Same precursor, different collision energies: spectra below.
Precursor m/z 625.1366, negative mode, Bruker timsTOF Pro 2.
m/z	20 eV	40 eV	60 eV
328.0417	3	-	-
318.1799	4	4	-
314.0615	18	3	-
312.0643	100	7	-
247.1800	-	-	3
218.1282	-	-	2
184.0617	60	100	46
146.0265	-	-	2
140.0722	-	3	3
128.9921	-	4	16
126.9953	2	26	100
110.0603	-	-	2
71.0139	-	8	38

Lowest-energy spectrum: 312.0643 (C14H15ClNO5-) on top. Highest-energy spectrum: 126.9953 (C6H4ClO-) on top.
How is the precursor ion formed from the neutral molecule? [2M-H]-. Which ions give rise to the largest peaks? 312.0643 C14H15ClNO5-, 184.0617 C8H10NO4-, 126.9953 C6H4ClO-, 71.0139 C3H3O2-. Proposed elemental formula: C14H16ClNO5. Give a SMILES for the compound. O=C(O)C1COCCN1C(=O)CCOc1ccc(Cl)cc1. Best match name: 4-[3-(4-chlorophenoxy)propanoyl]morpholine-3-carboxylic acid.
